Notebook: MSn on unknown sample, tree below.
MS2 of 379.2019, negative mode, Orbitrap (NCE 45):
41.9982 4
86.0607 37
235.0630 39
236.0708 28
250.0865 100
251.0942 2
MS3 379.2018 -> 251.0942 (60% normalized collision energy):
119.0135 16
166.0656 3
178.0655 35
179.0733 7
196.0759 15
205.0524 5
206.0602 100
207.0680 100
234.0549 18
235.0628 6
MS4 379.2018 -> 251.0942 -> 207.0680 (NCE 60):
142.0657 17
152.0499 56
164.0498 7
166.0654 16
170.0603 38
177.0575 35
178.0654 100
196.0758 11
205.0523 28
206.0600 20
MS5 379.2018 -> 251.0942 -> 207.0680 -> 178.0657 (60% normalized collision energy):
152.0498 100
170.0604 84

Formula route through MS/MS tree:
C23H27N2O3- -(C7H14NO)-> C16H13NO2- -(C2H4O)-> C14H9NO- -(CHO)-> C13H8N-
1. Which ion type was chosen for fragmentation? [M-H]-
2. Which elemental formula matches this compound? C23H28N2O3
3. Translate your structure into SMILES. CCOc1ccc(C(CNC(=O)C(C)C)c2c[nH]c3ccccc23)cc1OC
